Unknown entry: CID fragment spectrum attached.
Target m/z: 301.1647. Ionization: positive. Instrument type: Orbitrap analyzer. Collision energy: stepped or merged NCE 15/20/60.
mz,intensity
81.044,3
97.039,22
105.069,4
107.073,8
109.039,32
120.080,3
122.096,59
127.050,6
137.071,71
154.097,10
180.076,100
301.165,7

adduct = [M+H]+
neutral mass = 300.1586
precursor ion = C16H21N4O2+
formula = C16H20N4O2
rdbe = 9
groups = urea; benzene ring
smiles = Cc1ccc(NC(=O)NCCCn2ncccc2=O)c(C)c1
